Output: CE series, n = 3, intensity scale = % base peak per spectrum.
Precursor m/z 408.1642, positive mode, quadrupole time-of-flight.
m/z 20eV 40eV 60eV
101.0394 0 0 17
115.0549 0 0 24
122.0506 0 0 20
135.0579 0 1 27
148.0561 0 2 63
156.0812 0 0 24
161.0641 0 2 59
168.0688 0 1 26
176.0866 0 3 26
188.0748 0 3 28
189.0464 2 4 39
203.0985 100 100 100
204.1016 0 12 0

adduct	[M+H]+
fragments	203.0985 C12H12FN2+, 189.0464 C10H6FN2O+, 148.0561 C9H7FN+
formula	C22H19F2N5O
smiles	Cc1cnn(-c2ccc(C(C)NC(=O)c3c[nH]nc3-c3ccccc3F)cc2F)c1
name	N-{1-[3-fluoro-4-(4-methyl-1H-pyrazol-1-yl)phenyl]ethyl}-3-(2-fluorophenyl)-1H-pyrazole-4-carboxamide
